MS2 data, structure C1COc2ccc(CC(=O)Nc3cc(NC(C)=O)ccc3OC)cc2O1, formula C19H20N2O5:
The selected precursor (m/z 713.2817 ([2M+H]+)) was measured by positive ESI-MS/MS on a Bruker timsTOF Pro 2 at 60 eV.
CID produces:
139.0873; 12 "C7H11N2O+"
140.0715; 4
149.0611; 38 "C9H9O2+"
181.0982; 100 "C9H13N2O2+"
182.1061; 4
